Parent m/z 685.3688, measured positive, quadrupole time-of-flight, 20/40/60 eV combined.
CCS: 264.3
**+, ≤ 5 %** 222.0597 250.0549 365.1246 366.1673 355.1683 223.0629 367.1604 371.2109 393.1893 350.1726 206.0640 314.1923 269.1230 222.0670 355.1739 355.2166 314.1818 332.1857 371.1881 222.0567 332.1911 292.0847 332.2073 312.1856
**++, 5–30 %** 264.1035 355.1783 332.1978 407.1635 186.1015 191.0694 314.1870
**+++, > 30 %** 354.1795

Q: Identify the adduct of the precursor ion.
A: [2M+Na]+
Q: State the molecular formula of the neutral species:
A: C18H25N3O3
Q: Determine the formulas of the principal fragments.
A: 354.1795 C18H25N3NaO3+, 191.0694 C11H11O3+, 186.1015 C11H12N3+
Q: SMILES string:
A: O=C(O)CC1(CC(=O)N2CCN(c3ccccn3)CC2)CCCC1
